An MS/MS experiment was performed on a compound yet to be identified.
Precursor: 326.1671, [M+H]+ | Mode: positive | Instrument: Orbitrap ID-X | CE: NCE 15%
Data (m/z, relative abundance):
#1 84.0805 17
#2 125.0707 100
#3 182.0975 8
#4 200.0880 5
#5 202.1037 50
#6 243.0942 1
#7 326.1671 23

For [M+H]+ the neutral molecule weighs 326.1671 - 1.0073 = 325.1598.
17 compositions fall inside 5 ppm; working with C16H21F2N3O2 (-1.1 ppm; RDBE 7).
Annotated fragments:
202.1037 C10H14F2NO+, loss of C6H8N2O
200.0880 C10H12F2NO+, loss of C6H10N2O
182.0975 C10H13FNO+, loss of C6H9FN2O
125.0707 C6H9N2O+, loss of C10H13F2NO
84.0805 C5H10N+, loss of C11H12F2N2O2; tetrahydropyridinium (piperidine type)
Record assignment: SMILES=CCc1cnc(OC2CCN(C(=O)C3CC(F)(F)C3)CC2)nc1; formula=C16H21F2N3O2
